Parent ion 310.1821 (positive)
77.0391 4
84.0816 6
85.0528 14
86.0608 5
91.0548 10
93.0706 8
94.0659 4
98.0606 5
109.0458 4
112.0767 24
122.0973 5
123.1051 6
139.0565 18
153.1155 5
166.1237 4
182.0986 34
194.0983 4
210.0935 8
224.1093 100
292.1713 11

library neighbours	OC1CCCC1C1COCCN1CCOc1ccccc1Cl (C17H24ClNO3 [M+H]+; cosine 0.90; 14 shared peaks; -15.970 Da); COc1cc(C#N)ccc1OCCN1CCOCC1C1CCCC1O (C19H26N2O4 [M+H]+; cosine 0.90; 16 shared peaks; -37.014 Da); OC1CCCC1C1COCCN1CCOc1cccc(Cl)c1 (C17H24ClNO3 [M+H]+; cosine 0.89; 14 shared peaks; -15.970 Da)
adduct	[M+H]+
neutral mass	309.1740
formula	C17H24FNO3
precursor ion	C17H25FNO3+
fragments	224.1093 C12H15FNO2+, 182.0986 C10H13FNO+, 112.0767 C6H10NO+
smiles	OC1CCCC1C1COCCN1CCOc1ccccc1F
instrument	Bruker timsTOF Pro 2
collision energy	40 eV
ccs	169.5
